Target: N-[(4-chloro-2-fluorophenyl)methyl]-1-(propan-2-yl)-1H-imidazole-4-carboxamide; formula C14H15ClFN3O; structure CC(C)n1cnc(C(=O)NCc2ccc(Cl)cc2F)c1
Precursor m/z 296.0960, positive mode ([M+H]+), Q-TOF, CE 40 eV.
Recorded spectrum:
(143.007 m/z, 97.9), (137.072 m/z, 39.6), (108.037 m/z, 2.0), (107.030 m/z, 3.9), (95.025 m/z, 100.0)
